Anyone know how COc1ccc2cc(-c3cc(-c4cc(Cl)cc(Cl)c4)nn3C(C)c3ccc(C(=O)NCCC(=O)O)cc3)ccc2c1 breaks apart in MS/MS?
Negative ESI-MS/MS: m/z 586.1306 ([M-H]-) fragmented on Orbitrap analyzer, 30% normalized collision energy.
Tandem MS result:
       m/z   Relative annotation
--------------------------------
    71.013          2    C3H3O2-
   146.061          6    C9H8NO-
   218.081          2 C12H12NO3-
   352.016         51
   353.024          7
   367.040         19
   482.082          3 C28H18Cl2N3O-
   500.092        100 C28H20Cl2N3O2-
   514.107         34 C29H22Cl2N3O2-
   554.102         13 C31H22Cl2N3O3-
   586.129         40 C32H26Cl2N3O4-
